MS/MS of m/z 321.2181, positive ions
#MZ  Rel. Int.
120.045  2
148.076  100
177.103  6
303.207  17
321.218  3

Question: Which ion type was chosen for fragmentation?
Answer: [M+H]+
Question: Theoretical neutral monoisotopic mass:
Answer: 320.2100
Question: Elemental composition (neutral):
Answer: C18H28N2O3
Question: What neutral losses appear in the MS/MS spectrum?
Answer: H2O (water) to 303.207
Question: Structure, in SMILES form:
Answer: CC(C)(CNC(=O)c1cc[nH]c1C1CCC1)C1(O)CCOCC1
Question: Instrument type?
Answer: Bruker timsTOF Pro 2
Question: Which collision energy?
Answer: 20 eV
Question: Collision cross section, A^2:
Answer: 180.2
